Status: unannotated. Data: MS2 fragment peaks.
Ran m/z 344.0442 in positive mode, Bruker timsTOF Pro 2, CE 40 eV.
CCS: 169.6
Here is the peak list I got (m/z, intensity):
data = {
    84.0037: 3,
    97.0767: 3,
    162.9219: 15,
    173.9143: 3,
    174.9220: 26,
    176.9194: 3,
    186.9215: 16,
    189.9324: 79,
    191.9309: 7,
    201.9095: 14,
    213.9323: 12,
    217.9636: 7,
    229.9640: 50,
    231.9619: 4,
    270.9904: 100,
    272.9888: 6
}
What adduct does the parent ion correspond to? [M+H]+. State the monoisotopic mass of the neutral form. 343.0354. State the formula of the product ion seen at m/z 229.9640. C8H9BrNS+. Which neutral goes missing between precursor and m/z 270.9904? C3H7NO. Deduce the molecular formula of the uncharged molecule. C13H18BrN3OS. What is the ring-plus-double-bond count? 6. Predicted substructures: amide, tertiary amine, nitrile, thiophene, aryl bromide. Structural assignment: CCC(CC#N)NC(=O)C(c1cc(Br)cs1)N(C)C. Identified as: 2-(4-bromothiophen-2-yl)-N-(1-cyanobutan-2-yl)-2-(dimethylamino)acetamide.
